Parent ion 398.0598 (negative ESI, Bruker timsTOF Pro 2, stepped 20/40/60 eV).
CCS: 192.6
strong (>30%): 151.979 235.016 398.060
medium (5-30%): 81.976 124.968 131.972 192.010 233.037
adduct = [M-H]-
formula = C17H13F4N3O2S
smiles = CCC(NC(=O)c1cc(-c2ccccc2F)no1)c1nc(C(F)(F)F)cs1
